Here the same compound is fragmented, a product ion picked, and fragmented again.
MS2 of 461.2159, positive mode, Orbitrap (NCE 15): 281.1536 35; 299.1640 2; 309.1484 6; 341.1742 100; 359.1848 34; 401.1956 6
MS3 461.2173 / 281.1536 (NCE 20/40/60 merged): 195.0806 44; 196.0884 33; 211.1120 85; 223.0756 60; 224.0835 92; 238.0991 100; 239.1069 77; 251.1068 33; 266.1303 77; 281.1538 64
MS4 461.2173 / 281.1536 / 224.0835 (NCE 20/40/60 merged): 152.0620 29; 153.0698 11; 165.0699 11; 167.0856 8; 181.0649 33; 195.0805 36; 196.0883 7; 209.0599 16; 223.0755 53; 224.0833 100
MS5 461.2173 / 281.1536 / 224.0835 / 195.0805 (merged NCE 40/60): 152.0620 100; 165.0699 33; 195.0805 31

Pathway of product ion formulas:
C25H33O8+, minus C6H12O6 gives C19H21O2+, minus C4H9 gives C15H12O2+, minus CHO gives C14H11O+
Which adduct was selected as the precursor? [M+H]+. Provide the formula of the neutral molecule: C25H32O8. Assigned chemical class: Diterpenoids. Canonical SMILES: COC(=O)C1(C)CCC(OC(C)=O)C2(C)c3c(O)cc(C(C)C)cc3C(=O)C(OC(C)=O)C12.
